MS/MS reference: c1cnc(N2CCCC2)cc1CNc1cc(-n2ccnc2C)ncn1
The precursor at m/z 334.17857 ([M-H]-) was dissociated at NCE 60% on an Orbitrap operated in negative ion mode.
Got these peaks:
81.04544 100 C4H5N2-
159.06724 25 C8H7N4-
65.01412 22 C3HN2-
172.06258 11 C8H6N5-
158.04672 8 C7H4N5-
334.17872 6 C18H20N7-
106.04088 4 C5H4N3-
50.00323 4 C3N-
132.05632 3 C7H6N3-
92.02516 3 C4H2N3-
90.00976 2 C4N3-
